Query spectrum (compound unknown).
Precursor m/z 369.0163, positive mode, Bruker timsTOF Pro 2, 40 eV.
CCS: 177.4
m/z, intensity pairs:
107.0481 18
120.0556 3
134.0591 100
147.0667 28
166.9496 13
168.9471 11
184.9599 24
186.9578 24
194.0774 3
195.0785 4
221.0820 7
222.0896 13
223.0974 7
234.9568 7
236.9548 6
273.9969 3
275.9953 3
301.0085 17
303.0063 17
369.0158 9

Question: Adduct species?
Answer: [M+H]+
Question: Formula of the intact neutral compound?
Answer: C14H11BrF2N4O
Question: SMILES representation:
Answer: FC(F)Oc1ccc(CNc2cnc3[nH]ncc3c2)cc1Br
